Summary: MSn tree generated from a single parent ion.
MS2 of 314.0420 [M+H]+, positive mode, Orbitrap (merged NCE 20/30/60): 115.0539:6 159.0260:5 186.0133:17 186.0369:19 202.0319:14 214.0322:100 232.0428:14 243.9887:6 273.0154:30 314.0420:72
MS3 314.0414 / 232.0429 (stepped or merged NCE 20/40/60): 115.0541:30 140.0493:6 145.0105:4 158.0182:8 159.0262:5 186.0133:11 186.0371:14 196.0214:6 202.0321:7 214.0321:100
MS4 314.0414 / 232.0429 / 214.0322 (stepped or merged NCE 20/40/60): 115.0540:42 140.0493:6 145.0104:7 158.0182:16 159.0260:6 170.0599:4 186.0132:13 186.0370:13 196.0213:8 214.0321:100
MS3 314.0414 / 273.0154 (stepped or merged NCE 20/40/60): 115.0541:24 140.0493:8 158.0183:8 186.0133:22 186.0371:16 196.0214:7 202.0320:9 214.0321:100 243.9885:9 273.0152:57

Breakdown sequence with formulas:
C15H12N3OS2+, minus C2H3N gives C13H9N2OS2+
FORMULA	C15H11N3OS2
SMILES	CC1=Nn2c(nc3scc(-c4ccccc4)c3c2=O)SC1
